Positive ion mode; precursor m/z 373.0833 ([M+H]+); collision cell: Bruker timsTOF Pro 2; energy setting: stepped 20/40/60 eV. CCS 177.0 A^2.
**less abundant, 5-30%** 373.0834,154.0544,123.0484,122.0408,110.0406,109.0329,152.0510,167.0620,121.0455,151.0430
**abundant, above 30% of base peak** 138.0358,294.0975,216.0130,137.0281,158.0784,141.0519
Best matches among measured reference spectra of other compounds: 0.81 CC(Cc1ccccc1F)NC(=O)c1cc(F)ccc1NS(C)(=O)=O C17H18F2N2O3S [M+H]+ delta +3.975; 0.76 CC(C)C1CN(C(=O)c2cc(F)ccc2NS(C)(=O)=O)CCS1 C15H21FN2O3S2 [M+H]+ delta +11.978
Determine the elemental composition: C16H15F3N2O3S
Double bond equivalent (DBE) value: 9
Which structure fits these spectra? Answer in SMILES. CS(=O)(=O)Nc1ccc(F)cc1C(=O)NCCc1cc(F)ccc1F
